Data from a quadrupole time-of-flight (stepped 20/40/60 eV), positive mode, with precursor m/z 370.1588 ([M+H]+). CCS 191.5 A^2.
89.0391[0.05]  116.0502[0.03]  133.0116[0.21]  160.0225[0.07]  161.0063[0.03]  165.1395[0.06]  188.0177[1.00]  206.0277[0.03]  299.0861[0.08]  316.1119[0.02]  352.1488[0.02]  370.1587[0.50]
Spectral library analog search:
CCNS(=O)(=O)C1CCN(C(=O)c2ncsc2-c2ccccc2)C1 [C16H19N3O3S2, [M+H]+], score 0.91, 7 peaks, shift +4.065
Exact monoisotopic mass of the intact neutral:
369.1511
Formula:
C20H23N3O2S
Candidate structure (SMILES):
O=C(NCC1CC1)C1CCCN(C(=O)c2ncsc2-c2ccccc2)C1
Compound:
N-(cyclopropylmethyl)-1-(5-phenyl-1,3-thiazole-4-carbonyl)piperidine-3-carboxamide
